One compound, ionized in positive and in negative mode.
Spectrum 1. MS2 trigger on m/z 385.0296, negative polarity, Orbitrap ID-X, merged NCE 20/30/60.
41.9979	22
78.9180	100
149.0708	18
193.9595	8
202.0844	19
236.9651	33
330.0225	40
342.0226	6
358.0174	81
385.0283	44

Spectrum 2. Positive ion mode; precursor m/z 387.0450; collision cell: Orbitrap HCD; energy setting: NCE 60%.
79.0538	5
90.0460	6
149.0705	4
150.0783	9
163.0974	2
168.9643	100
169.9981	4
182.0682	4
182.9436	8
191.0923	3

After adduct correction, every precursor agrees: 386.0369 from 385.0296 as [M-H]-, 386.0377 from 387.0450 as [M+H]+.
- What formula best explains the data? C17H15BrN4O2
- Fragment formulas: from the [M-H]- precursor, 358.0174 C16H13BrN3O2-; 202.0844 C10H10N4O-; 78.9180 Br-; 41.9979 CNO-
- Assigned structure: O=C(Cn1c2c(c(=O)n3ncnc13)CCCC2)c1ccc(Br)cc1
